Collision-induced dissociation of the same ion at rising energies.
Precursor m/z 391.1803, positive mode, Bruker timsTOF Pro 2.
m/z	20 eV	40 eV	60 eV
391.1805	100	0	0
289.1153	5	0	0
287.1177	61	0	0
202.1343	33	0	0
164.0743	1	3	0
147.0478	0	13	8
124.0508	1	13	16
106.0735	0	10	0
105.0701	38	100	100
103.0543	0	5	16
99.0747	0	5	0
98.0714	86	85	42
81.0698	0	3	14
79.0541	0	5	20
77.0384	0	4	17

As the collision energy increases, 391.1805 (C19H27N4O3S+) gives way to 105.0701 (C8H9+) as the dominant ion.
Q: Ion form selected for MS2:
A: [M+H]+
Q: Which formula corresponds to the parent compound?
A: C19H26N4O3S
Q: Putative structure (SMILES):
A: Cc1cn(C(C)c2ccccc2)nc1NC(=O)NCC1CCS(=O)(=O)CC1
Q: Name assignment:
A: 1-[(1,1-dioxo-1lambda6-thian-4-yl)methyl]-3-[4-methyl-1-(1-phenylethyl)-1H-pyrazol-3-yl]urea
